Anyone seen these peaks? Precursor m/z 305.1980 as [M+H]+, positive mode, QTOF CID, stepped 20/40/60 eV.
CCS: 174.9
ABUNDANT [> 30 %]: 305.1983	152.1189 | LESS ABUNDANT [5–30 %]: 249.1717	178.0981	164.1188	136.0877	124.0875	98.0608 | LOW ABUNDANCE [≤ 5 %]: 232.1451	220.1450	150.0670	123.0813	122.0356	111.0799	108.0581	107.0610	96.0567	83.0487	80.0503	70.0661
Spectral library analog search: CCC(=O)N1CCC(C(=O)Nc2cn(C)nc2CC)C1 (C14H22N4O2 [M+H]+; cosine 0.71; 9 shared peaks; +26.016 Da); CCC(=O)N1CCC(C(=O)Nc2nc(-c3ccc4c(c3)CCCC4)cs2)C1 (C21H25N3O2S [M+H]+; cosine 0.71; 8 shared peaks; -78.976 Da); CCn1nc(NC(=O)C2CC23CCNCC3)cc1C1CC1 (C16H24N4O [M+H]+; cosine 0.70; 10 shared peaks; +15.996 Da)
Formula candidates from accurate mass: C16H24N4O2 (+2.6 ppm), C15H28O6 (+7.0 ppm), C9H21FN10O (+7.7 ppm); 12 CHNOPSFCl formulas within 10 ppm
Best-fit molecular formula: C16H24N4O2
Diagnostic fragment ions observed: 70.0661 = pyrrolinium (proline/pyrrolidine immonium)
Give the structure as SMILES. C1CC1c1cc(NC(=O)C2CCN(C(=O)CC)C2)nn1CC
